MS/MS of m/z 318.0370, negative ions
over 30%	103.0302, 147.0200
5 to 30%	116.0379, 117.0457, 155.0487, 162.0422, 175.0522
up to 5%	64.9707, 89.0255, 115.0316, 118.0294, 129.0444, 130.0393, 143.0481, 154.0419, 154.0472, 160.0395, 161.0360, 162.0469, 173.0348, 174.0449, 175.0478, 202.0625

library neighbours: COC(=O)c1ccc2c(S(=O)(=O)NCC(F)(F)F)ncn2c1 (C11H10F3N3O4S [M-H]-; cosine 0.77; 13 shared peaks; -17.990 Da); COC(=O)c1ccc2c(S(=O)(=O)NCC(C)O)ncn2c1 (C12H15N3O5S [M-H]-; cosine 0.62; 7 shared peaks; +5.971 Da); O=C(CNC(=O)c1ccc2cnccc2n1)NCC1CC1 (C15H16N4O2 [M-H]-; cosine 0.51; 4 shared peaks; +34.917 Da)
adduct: [M-H]-
candidate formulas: C10H9F3N5O2P (-1.0 ppm), C11H11F2N3O4S (+1.4 ppm), C13H12ClF2NO4 (+6.2 ppm), C12H12F2NO5P (+6.8 ppm), C12H18NO3PS2 (-7.2 ppm); 78 CHNOPSFCl formulas within 10 ppm
formula: C11H11F2N3O4S
smiles: COC(=O)c1ccc2c(S(=O)(=O)NCC(F)F)ncn2c1
instrument: Bruker timsTOF Pro 2
collision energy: 40 eV
ccs: 170.2
